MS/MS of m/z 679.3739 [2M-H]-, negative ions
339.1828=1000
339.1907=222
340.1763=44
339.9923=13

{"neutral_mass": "340.1899", "formula": "C19H24N4O2", "precursor_ion": "C38H47N8O4-", "instrument": "Bruker timsTOF Pro 2", "collision_energy": "40 eV", "ccs": "271.3"}
